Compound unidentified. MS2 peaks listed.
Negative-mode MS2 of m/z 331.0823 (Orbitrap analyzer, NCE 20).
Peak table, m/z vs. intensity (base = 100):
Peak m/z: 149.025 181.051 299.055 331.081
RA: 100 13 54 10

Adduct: [M-H]-. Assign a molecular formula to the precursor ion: C17H15O7-. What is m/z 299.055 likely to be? C16H11O6-. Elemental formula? C17H16O7. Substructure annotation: ester; ketone; phenol; methoxy; benzene ring. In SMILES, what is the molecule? COc1cc(O)cc(C(=O)OC)c1C(=O)c1c(O)cc(C)cc1O. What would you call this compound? Sulochrin. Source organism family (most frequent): Trichocomaceae.
